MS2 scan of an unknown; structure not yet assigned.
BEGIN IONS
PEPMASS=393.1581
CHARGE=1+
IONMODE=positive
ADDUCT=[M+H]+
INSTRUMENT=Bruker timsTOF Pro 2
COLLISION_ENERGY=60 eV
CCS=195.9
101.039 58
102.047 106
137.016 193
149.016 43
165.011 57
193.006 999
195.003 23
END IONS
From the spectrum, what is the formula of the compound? C20H25ClN2O4. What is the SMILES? c1(Cl)ccc2oc(C(=O)N3CCC(O)(CN4CCOCC4)CC3)c(C)c2c1.
